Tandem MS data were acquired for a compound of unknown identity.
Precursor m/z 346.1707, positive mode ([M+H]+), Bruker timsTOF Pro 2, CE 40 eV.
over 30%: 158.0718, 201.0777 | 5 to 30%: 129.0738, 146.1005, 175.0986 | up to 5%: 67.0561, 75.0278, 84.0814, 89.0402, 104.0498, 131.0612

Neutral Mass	345.1623
Formula	C17H23N5OS
Groups	urea, thioether, benzene ring
Smiles	CCSC1CCC(NC(=O)NCc2cccc(-n3cncn3)c2)C1
